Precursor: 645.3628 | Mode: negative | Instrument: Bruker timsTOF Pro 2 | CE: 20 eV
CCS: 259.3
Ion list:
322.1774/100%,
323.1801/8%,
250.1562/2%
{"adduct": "[2M-H]-", "formula": "C16H25N3O4", "precursor_ion": "C32H49N6O8-", "fragments": "322.1774 C16H24N3O4-", "smiles": "CC(C)c1cc(C(=O)N(CCC(=O)O)C2CCOCC2)nn1C", "name": "3-{1-[1-methyl-5-(propan-2-yl)-1H-pyrazol-3-yl]-N-(oxan-4-yl)formamido}propanoic acid"}
